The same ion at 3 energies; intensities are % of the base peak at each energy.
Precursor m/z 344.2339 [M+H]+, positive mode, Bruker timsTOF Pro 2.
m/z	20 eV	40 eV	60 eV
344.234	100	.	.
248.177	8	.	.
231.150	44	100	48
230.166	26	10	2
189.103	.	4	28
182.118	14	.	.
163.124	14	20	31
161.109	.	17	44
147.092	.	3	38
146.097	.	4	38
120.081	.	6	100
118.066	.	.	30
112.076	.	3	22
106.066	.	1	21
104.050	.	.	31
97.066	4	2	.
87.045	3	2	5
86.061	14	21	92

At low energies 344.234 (C20H30N3O2+) dominates the spectrum; 120.081 (C8H10N+) does so at high energies.
Q: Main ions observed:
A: 231.150 C14H19N2O+; 230.166 C14H20N3+; 189.103 C11H13N2O+; 182.118 C10H16NO2+; 163.124 C10H15N2+; 161.109 C10H13N2+; 147.092 C9H11N2+; 146.097 C10H12N+
Q: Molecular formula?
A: C20H29N3O2
Q: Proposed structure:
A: c1ccc(N2CCN(C(=O)CCCNC(=O)C3CCCC3)CC2)cc1
